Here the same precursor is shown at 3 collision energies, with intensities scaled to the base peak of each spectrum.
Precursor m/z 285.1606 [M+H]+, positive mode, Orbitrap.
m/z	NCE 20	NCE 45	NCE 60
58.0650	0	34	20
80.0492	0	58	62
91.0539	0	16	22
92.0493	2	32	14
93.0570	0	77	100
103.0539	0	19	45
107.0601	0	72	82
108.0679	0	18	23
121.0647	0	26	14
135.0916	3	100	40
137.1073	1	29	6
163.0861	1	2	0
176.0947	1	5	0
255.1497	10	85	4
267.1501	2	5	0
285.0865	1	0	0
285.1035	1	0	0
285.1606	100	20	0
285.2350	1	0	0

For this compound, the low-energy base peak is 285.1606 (C17H21N2O2+) and the high-energy base peak is 93.0570 (C6H7N+).
fragments	255.1497 C16H19N2O+; 137.1073 C8H13N2+; 135.0916 C8H11N2+; 121.0647 C8H9O+; 108.0679 C6H8N2+; 107.0601 C6H7N2+; 103.0539 C8H7+; 93.0570 C6H7N+
formula	C17H20N2O2
class	Benzene and substituted derivatives / Phenylacetamides
name	tropicamide
smiles	CCN(Cc1ccncc1)C(=O)C(CO)c1ccccc1
